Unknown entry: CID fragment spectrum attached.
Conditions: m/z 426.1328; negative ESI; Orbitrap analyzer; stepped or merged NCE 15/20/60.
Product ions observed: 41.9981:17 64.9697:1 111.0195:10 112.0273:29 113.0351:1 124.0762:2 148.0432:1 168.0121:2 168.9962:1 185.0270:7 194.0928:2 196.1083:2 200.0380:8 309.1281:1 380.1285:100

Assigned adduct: [M+HCOO]-. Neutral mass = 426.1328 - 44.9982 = 381.1346 Da.
Of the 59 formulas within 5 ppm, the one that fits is C17H23N3O5S (-3.3 ppm, RDBE 8).
Fragment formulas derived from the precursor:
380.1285 C17H22N3O5S-, loss of formic acid from the adduct (CH2O2)
200.0380 C8H10NO3S-, loss of C10H14N2O4
112.0273 C4H4N2O2-, loss of C14H20NO5S
111.0195 C4H3N2O2-, loss of C14H21NO5S
41.9981 CNO-, loss of C17H24N2O6S; cyanate
Putative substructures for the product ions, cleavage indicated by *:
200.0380 *N(*)S(=O)(=O)c1ccccc1COC
112.0273 *C1(C)NC(=O)NC1=O
111.0195 *C1(C)NC(=O)NC1=O
Compound: S(=O)(=O)(c1ccccc1COC)N1CCC(C2(C)NC(=O)NC2=O)CC1; Formula: C17H23N3O5S
